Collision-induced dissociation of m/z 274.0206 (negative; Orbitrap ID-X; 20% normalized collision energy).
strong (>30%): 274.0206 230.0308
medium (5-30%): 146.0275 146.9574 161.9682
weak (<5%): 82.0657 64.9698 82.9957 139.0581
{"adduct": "[M-H]-", "neutral_mass": "275.0286", "formula": "C10H13NO4S2", "fragments": "230.0308 C9H12NO2S2-, 161.9682 C4H4NO2S2-, 146.9574 C4H3O2S2-, 146.0275 C5H8NO2S-, 82.0657 C5H8N-", "groups": "carboxylic acid, sulfonamide, piperidine, thiophene", "smiles": "O=C(O)C1CCN(S(=O)(=O)c2ccsc2)CC1"}
